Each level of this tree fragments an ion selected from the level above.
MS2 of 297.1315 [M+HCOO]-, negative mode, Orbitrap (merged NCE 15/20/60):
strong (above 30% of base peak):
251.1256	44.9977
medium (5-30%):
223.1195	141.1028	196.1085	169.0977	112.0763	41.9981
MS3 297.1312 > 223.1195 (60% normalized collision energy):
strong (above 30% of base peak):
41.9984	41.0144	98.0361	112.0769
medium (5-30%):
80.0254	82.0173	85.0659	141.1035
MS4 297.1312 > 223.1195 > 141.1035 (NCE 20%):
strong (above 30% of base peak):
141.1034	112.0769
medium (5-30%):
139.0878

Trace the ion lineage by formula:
C11H17N6O4- -(CH2N2O2)-> C10H15N4O2- -(C3H2N2O)-> C7H13N2O-
FORMULA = C10H16N6O2
SMILES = CC(C)C1C(=O)NCCN1C(=O)Cn1cnnn1
NAME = 3-(propan-2-yl)-4-[2-(1H-1,2,3,4-tetrazol-1-yl)acetyl]piperazin-2-one
